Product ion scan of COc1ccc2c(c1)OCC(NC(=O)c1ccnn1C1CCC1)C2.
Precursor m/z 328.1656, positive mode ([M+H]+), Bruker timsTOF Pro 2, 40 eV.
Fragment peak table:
Major	135.0810, 163.0759
Moderate	95.0244, 103.0548, 105.0703, 137.0602, 145.0653, 149.0610, 175.0760
Minor	79.0552, 91.0547, 107.0497, 117.0702, 119.0499, 120.0572, 133.0655, 147.0811, 161.0603, 217.1236, 274.1198
